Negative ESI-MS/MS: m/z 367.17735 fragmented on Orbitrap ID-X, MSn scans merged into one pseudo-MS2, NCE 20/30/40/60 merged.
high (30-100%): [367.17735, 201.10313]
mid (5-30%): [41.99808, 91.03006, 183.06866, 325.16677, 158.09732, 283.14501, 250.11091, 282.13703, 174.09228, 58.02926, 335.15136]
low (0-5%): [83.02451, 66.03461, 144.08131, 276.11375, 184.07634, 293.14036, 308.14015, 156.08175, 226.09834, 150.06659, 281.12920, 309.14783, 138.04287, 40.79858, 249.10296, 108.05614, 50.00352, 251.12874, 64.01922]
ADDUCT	[M-H]-
NEUTRAL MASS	368.1848
FORMULA	C20H24N4O3
FRAGMENTS	201.10313 C12H13N2O-; 91.03006 C5H3N2-; 41.99808 CNO-
DIAGNOSTIC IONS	41.99808 = cyanate
SMILES	CCc1cccc2c(CC(=O)N3CC(OC)CC3c3nnc(C)o3)c[nH]c12
